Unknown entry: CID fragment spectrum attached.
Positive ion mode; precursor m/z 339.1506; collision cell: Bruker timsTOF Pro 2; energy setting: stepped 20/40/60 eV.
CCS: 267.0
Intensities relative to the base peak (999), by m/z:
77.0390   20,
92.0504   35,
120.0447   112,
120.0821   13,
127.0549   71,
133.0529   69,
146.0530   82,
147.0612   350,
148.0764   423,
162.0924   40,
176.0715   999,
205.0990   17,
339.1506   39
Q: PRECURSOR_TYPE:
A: [M+H]+
Q: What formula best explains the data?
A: C20H19FN2O2
Q: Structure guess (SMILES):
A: CN1CCOc2ccc(C(=O)NC3C4Cc5cc(F)ccc5C43)cc21
